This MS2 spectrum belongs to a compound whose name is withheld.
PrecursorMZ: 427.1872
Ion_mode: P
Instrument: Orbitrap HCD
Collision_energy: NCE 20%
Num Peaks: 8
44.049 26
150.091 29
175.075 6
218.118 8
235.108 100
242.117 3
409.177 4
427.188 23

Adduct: [M+H]+
Formula: C23H26N2O6
Smiles: COc1ccc(N2CC(CN3CCC(O)(c4ccc5c(c4)OCO5)CC3)OC2=O)cc1
Name: Panamesine
